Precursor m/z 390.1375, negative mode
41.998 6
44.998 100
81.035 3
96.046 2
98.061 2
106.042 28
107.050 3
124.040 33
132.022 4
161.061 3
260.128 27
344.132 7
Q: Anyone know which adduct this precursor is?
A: [M+HCOO]-
Q: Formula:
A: C19H23NO3S
Q: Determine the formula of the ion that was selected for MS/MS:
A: C20H24NO5S-
Q: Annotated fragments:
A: 344.132 C19H22NO3S-; 260.128 C15H18NO3-; 161.061 C10H9O2-; 132.022 C8H4O2-; 124.040 C6H6NO2-; 106.042 C7H6O-; 41.998 CNO-
Q: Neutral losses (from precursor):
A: CH2O2 (formic acid from the adduct) to 344.132
Q: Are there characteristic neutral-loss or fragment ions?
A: 41.998 = cyanate
Q: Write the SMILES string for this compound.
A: CCOc1ccc(CC(=O)NCC(O)(c2cccs2)C2CC2)cc1
Q: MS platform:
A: Orbitrap ID-X, MSn scans merged into one pseudo-MS2
Q: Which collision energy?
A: NCE 15/20/40/60 merged
